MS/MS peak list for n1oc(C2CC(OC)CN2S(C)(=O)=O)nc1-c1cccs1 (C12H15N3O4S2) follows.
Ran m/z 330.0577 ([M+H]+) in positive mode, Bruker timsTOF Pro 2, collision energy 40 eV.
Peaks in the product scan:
68.0497	494	C4H6N+
99.0683	44	C5H9NO+
100.0761	544	C5H10NO+
124.0093	218	C5H4N2S+
146.0275	999	C5H8NO2S+
148.0414	35	C5H10NO2S+
178.0531	229	C6H12NO3S+
251.0715	40	C11H13N3O2S+
Ion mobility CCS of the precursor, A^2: 245.2
